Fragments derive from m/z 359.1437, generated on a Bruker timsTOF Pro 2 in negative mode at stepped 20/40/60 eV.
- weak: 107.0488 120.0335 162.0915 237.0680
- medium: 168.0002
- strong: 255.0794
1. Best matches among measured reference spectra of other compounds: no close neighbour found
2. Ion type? [M-H]-
3. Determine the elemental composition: C19H24N2O3S
4. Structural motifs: sulfonamide, benzene ring, pyridine
5. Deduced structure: O=S(=O)(CCc1ccccc1)NCc1ccc(OC2CCCC2)nc1
